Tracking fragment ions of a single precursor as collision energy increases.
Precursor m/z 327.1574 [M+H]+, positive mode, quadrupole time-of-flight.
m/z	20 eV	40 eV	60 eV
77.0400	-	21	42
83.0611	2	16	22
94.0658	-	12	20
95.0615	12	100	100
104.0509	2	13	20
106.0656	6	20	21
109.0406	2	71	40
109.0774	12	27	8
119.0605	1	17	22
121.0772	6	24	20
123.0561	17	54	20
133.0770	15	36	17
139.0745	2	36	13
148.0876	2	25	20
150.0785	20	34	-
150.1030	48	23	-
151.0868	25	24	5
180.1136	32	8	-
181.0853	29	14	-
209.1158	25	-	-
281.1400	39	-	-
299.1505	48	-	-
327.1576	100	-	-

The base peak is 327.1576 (C16H19N6O2+) when the collision energy is low and 95.0615 (C5H7N2+) when it is high.
Molecular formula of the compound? C16H18N6O2
Structure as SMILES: Cn1nccc1C1OCCC1NC(=O)Cn1nnc2ccccc21
Name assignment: 2-(1H-1,2,3-benzotriazol-1-yl)-N-[(2S,3S)-2-(1-methyl-1H-pyrazol-5-yl)oxolan-3-yl]acetamide
